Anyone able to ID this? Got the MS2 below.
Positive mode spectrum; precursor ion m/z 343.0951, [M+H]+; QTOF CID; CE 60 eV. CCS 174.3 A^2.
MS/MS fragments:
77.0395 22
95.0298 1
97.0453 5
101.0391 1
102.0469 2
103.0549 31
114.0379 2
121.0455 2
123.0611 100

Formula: C15H19FN2O2S2
Smiles: Cc1ccc(CS(=O)(=O)N(C)CCc2ncc(C)s2)c(F)c1
